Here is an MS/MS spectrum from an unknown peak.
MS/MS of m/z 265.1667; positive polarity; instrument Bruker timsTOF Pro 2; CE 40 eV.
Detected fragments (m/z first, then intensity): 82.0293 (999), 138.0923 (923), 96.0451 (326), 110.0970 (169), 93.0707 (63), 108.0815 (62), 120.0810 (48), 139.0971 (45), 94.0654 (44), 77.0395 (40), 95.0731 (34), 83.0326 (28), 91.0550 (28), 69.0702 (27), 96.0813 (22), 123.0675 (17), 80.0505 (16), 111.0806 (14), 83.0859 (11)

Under [M+H]+, neutral M equals 265.1667 - 1.0073 = 264.1594 Da.
Note: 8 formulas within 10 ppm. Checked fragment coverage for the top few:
C10H21FN4O3 -1.3 ppm, 10%
C13H20N4O2 +3.0 ppm, 99%
C11H25N2O3P -3.2 ppm, 10%
C8H21ClN8 +6.3 ppm, 9%
C10H24N4O2S -9.7 ppm, 9%
Top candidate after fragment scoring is C13H20N4O2 at +3.0 ppm with RDBE 6.
Product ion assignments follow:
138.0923 C8H12NO+, loss of C5H9N3O
120.0810 C8H10N+, loss of C5H11N3O2
110.0970 C7H12N+, loss of C6H9N3O2
108.0815 C7H10N+, loss of C6H11N3O2
95.0731 C6H9N+, loss of C7H12N3O2
94.0654 C6H8N+, loss of C7H13N3O2
82.0293 C4H4NO+, loss of C9H17N3O
Structural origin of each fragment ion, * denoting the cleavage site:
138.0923 *Cc1coc(C(C)(C)C)n1
82.0293 *Cc1coc(*)n1
Answer: 3-{1-[(2-tert-butyl-1,3-oxazol-4-yl)methyl]-1H-1,2,3-triazol-4-yl}propan-1-ol; C13H20N4O2; CC(C)(C)c1nc(Cn2cc(CCCO)nn2)co1
